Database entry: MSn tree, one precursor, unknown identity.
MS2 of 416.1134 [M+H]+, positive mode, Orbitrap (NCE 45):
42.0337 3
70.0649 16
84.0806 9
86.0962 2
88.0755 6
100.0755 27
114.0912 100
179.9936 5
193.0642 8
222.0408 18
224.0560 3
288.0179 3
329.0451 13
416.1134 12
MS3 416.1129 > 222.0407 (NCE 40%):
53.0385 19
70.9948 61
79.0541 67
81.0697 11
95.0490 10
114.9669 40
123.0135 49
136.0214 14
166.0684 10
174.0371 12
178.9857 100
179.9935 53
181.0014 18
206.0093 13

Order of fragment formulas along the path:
C17H26N3O3S3+ -(C6H14N2O3S)-> C11H12NS2+
- Which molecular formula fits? C17H25N3O3S3
- Deduced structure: CC(C)Cc1csc(-c2csc(S(=O)(=O)NCCN3CCOCC3)c2)n1
- Record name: 4-[4-(2-METHYLPROPYL)-1,3-THIAZOL-2-YL]-N-[2-(MORPHOLIN-4-YL)ETHYL]THIOPHENE-2-SULFONAMIDE
